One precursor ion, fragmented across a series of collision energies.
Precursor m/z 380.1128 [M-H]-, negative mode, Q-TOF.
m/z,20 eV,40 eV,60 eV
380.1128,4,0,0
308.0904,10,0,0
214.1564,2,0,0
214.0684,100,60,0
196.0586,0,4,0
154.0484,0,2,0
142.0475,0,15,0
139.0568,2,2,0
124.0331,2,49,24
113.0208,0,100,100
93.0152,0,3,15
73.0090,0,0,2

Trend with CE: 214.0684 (C10H10F2NO2-) dominant early, 113.0208 (C6H3F2-) dominant late.
Give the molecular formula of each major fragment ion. 308.0904 C16H13F3NO2-; 214.0684 C10H10F2NO2-; 142.0475 C7H6F2N-; 124.0331 C7H5FO-; 113.0208 C6H3F2-; 93.0152 C6H2F-
What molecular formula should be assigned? C19H18F3NO4
Common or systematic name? 3-{N-[(3,4-difluorophenyl)methyl]-2-(3-fluoro-4-methoxyphenyl)acetamido}propanoic acid
Report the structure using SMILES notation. COc1ccc(CC(=O)N(CCC(=O)O)Cc2ccc(F)c(F)c2)cc1F
